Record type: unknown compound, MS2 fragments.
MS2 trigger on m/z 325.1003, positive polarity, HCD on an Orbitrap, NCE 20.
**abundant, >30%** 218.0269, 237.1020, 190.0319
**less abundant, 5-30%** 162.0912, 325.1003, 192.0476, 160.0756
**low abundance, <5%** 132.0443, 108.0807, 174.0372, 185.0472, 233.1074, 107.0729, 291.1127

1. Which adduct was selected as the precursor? [M+H]+
2. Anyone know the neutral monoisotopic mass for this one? 324.0932
3. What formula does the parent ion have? C18H17N2O2S+
4. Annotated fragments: 237.1020 C15H13N2O+; 218.0269 C11H8NO2S+; 192.0476 C10H10NOS+; 190.0319 C10H8NOS+; 162.0912 C10H12NO+; 160.0756 C10H10NO+; 132.0443 C8H6NO+
5. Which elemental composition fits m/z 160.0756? C10H10NO+
6. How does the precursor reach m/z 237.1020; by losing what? C3H4OS
7. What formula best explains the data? C18H16N2O2S
8. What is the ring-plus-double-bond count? 12
9. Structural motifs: lactam, thioether, benzene ring
10. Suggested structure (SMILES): Cc1ccc(N2C(=O)CCSC23C(=O)Nc2ccccc23)cc1
